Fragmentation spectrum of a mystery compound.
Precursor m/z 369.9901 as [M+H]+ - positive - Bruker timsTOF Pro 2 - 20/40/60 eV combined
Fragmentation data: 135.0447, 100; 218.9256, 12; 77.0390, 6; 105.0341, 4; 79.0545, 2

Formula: C15H10BrF2NO3
Smiles: O=C(NCc1ccc2c(c1)OCO2)c1c(F)cc(Br)cc1F
